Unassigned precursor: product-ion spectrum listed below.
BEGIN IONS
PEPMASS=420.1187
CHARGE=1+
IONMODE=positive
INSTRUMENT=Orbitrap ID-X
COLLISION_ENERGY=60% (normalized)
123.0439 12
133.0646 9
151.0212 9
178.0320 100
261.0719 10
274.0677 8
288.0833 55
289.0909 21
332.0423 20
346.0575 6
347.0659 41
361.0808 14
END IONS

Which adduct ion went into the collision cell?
[M+H]+
How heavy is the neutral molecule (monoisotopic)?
419.1115
Best-matching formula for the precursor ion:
C20H20F2N3O3S+
Formula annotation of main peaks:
361.0808 C18H15F2N2O2S+, 347.0659 C17H13F2N2O2S+, 332.0423 C16H10F2N2O2S+
Can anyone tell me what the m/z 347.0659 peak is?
C17H13F2N2O2S+
What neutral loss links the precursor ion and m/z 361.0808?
C2H5NO
State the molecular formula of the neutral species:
C20H19F2N3O3S
rdbe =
12
Structural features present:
amide; methoxy; thioether; benzene ring; imidazole
Compound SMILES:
CNC(=O)CSc1ncc(-c2ccc(OC)cc2)n1-c1ccc(OC(F)F)cc1
